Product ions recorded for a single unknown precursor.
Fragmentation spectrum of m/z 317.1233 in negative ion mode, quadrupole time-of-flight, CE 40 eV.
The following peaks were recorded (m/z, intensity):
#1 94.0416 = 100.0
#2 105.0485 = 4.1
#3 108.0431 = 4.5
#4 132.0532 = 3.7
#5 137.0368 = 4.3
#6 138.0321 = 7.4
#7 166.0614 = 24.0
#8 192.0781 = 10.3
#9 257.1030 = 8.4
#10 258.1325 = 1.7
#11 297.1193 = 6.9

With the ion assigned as [M-H]-, the free molecule has mass 317.1233 + 1.0073 = 318.1306.
Elemental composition C13H17F3N4O2 (+0.7 ppm, RDBE 6), picked from 48 formulas within 10 ppm.
Which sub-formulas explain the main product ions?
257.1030 C11H12F3N4-, loss of C2H4O2
192.0781 C9H10N3O2-, loss of C4H6F3N
166.0614 C7H8N3O2-, loss of C6H8F3N
138.0321 C5H4N3O2-, loss of C8H12F3N
94.0416 C4H4N3-, loss of C9H12F3NO2
Substructures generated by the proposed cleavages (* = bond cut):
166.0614 *Nc1ccnc(C(=O)OCC)n1
138.0321 *Nc1ccnc(C(=O)O*)n1
94.0416 *Nc1ccnc(*)n1
The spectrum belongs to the C13H17F3N4O2 compound O(CC)C(=O)c1nccc(NC2CCN(CC(F)(F)F)C2)n1.
